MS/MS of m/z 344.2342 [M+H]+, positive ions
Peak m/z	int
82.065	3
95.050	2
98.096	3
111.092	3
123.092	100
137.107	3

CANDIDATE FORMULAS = C12H31ClFN7O (+1.9 ppm), C20H29N3O2 (+2.8 ppm), C15H30ClN7 (+5.2 ppm), C13H26FN9O (+7.3 ppm); 20 CHNOPSFCl formulas within 10 ppm
FORMULA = C20H29N3O2
FRAGMENTS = 123.092 C7H11N2+; 111.092 C6H11N2+
SMILES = N1(C(=O)CCc2c(C)nn(C)c2C)CCCCCC1c1ccc(C)o1
NAME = 1-[2-(5-methylfuran-2-yl)azepan-1-yl]-3-(1,3,5-trimethyl-1H-pyrazol-4-yl)propan-1-one
INSTRUMENT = Bruker timsTOF Pro 2
COLLISION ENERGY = 60 eV
CCS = 185.6
